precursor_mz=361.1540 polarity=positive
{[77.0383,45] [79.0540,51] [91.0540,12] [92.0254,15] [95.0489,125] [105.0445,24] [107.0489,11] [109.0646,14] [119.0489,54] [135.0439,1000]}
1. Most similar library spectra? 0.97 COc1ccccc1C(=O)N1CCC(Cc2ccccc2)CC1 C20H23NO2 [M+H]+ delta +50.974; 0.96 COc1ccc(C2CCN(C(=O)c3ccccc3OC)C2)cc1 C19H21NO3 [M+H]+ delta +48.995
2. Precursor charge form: [M+H]+
3. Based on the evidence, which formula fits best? C22H20N2O3
4. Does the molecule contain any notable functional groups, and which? amide, methoxy, benzene ring
5. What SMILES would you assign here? COc1ccccc1C(=O)Nc1cccc(NC(=O)c2cccc(C)c2)c1
6. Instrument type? Orbitrap ID-X
7. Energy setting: NCE 60
